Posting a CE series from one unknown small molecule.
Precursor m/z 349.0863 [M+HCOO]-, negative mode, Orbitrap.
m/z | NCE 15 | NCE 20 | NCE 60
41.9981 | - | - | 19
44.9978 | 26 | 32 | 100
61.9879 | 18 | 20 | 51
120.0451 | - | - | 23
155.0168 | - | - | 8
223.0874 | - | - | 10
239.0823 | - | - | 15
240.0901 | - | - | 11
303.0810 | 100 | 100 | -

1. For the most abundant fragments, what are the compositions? 303.0810 C15H15N2O3S-; 223.0874 C14H11N2O-; 120.0451 C7H6NO-; 41.9981 CNO-
2. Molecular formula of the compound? C15H16N2O3S
3. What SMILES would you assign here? CS(=O)(=O)c1ccc(NCc2ccc(C(N)=O)cc2)cc1
